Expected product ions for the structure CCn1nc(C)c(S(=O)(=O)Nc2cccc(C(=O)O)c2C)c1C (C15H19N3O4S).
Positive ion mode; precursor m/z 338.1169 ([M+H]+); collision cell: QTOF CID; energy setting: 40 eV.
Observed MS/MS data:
Big peaks, above 30% of base peak:
124.1002 [C7H12N2+]
Mid-size peaks, 5-30%:
94.0658 [C6H8N+] / 105.0573 [C7H7N+] / 109.0766 [C6H9N2+] / 151.0627 [C8H9NO2+] / 187.0536 [C7H11N2O2S+]
Small peaks, below 5%:
70.0650 / 95.0608 [C5H7N2+] / 96.0680 [C5H8N2+] / 104.0499 [C7H6N+] / 106.0653 [C7H8N+] / 108.0814 [C7H10N+] / 123.0918 [C7H11N2+] / 133.0527 [C8H7NO+] / 150.0549 [C8H8NO2+] / 171.0595 [C7H11N2OS+]
CCS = 171.1
